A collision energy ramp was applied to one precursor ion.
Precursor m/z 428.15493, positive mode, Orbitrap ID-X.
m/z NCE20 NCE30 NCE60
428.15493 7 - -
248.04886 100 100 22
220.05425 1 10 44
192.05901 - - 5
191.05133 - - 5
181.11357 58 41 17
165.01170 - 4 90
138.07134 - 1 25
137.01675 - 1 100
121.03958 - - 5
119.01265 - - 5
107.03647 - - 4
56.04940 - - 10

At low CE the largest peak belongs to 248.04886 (C11H10N3O2S+); by high CE, 137.01675 (C6H5N2S+) is largest.
1. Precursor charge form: [M+H]+
2. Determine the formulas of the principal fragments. 248.04886 C11H10N3O2S+, 220.05425 C10H10N3OS+, 181.11357 C10H14FN2+, 165.01170 C7H5N2OS+, 138.07134 C8H9FN+, 137.01675 C6H5N2S+
3. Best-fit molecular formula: C21H22FN5O2S
4. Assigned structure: CCc1nc2sc(C(c3ccco3)N3CCN(c4ccccc4F)CC3)c(O)n2n1
